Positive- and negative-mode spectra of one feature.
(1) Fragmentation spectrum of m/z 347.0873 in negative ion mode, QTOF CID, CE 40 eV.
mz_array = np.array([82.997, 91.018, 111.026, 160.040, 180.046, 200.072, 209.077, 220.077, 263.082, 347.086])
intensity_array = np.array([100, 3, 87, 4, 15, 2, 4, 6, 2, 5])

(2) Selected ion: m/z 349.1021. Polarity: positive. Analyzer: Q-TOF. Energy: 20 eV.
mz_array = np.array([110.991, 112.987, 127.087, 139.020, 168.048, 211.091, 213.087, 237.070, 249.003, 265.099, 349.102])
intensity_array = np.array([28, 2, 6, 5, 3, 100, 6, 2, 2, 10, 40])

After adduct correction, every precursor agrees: 348.0946 from 347.0873 as [M-H]-, 348.0948 from 349.1021 as [M+H]+.
- What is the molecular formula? C17H17FN2O3S
- Which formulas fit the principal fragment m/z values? from the [M+H]+ precursor, 265.099 C13H14FN2O3+, 139.020 C7H4FO2+, 127.087 C6H11N2O+
- Suggested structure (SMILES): O=C(c1cccs1)N1CCCN(C(=O)c2c(O)cccc2F)CC1
